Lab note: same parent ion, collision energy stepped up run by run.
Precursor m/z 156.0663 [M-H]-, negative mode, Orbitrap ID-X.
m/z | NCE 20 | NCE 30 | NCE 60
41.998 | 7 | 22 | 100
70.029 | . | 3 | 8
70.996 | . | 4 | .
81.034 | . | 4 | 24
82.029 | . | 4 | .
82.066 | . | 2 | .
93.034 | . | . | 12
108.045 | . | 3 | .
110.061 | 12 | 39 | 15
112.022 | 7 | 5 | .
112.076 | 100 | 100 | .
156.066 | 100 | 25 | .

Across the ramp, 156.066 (C7H10NO3-) is the base peak at the low end and 41.998 (CNO-) at the high end.
Q: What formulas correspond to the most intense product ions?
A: 112.076 C6H10NO-; 110.061 C6H8NO-; 93.034 C6H5O-; 81.034 C5H5O-; 41.998 CNO-
Q: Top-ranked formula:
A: C7H11NO3
Q: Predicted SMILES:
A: O=C(O)CC1CCC(=O)NC1
